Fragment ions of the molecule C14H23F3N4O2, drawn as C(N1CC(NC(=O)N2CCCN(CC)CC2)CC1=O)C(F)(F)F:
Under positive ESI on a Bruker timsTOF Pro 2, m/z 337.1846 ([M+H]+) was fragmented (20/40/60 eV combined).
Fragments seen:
peak_mz: 72.082 86.097 101.108 127.087 127.124 129.139 166.048 337.185
rel_int: 2 7 6 3 2 100 3 3
assignment: [C4H10N+] [C5H12N+] [C5H13N2+] [C6H11N2O+] [C7H15N2+] [C7H17N2+] [C6H7F3NO+] [C14H24F3N4O2+]
